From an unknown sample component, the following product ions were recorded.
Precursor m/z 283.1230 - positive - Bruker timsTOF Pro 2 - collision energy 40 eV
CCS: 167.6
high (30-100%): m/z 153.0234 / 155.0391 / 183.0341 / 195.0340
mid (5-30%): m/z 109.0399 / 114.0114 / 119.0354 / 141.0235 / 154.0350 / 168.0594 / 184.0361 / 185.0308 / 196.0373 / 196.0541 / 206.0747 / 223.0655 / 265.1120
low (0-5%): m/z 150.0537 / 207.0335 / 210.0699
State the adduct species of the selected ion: [M+H]+. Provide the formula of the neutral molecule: C12H18N4O2S. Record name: 4-[(2-ethyl-2-hydroxybutyl)amino]-5H,6H,7H-pyrimido[4,5-b][1,4]thiazin-6-one. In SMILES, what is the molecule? CCC(O)(CC)CNc1ncnc2c1NC(=O)CS2.
